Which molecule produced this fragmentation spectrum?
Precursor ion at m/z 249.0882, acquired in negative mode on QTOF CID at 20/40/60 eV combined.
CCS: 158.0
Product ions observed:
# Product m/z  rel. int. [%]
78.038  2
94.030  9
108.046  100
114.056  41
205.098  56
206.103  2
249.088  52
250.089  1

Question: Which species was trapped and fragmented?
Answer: [M-H]-
Question: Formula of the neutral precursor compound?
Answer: C12H14N2O4
Question: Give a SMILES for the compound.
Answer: O=C(O)C1CCN(C(=O)Cn2ccccc2=O)C1
